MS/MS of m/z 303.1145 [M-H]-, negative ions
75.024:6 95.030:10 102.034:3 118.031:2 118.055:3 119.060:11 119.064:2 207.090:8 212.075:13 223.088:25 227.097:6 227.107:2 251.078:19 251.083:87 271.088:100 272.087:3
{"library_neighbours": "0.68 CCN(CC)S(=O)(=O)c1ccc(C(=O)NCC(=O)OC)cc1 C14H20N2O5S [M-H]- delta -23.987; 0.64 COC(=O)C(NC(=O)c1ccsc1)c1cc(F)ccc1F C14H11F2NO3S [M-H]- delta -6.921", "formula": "C16H17FN2O3", "precursor_ion": "C16H16FN2O3-", "smiles": "COC(=O)C(NC(=O)c1[nH]c(C)cc1C)c1ccccc1F", "instrument": "Bruker timsTOF Pro 2", "collision_energy": "20/40/60 eV combined", "ccs": "183.4"}
